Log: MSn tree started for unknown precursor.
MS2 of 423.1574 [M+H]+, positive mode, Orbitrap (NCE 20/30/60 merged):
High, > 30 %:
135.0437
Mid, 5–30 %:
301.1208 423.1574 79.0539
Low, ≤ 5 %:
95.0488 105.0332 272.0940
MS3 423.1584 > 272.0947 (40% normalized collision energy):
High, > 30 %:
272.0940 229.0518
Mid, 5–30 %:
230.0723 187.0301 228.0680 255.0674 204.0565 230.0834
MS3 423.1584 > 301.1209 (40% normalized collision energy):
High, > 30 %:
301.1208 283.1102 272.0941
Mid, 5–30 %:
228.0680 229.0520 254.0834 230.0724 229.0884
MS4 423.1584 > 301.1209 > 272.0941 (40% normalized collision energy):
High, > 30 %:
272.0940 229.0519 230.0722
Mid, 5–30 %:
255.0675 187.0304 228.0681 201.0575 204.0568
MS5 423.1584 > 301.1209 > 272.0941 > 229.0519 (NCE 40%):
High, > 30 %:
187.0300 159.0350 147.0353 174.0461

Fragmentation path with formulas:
C21H20FN6O3+ -(C8H9NO2)-> C13H11FN5O+
C21H20FN6O3+ -(C7H6O2)-> C14H14FN6O+ -(CH3N)-> C13H11FN5O+ -(C2H5N)-> C11H6FN4O+
formula: C21H19FN6O3
smiles: OCCNc1nc(NCc2ccc3c(c2)OCO3)nc2c1cnn2-c1ccc(F)cc1
